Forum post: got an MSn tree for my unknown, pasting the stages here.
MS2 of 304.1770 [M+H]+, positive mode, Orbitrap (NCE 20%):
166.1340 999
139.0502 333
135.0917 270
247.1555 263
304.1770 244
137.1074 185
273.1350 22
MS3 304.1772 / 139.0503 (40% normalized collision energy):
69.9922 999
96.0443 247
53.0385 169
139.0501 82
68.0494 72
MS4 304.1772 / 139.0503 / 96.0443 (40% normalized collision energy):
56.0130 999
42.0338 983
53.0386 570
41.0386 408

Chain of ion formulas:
C15H22N5O2+, minus C9H15N3 gives C6H7N2O2+, minus CHNO gives C5H6NO+
Q: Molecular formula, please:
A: C15H21N5O2
Q: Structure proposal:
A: Cc1nc(NC(=O)N(C)Cc2cnc(C(C)C)nc2)oc1C
Q: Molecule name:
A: 3-(4,5-dimethyl-1,3-oxazol-2-yl)-1-methyl-1-{[2-(propan-2-yl)pyrimidin-5-yl]methyl}urea
